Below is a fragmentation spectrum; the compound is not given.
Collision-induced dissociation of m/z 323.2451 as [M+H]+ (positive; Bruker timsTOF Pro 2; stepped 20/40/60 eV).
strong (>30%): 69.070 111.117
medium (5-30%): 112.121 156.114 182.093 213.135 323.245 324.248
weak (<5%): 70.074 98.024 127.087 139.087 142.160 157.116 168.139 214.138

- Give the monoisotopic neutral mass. 322.2369
- Molecular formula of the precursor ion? C17H31N4O2+
- Fragmentation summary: 213.135 C9H17N4O2+, 111.117 C8H15+, 69.070 C5H9+
- Which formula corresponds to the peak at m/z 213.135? C9H17N4O2+
- Which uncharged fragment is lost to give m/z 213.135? C8H14
- Composition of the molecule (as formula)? C17H30N4O2
- Rings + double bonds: 5
- Which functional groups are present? urea
- SMILES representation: CC(C)c1noc(CCNC(=O)N(C)C(C)C2CCCCC2)n1
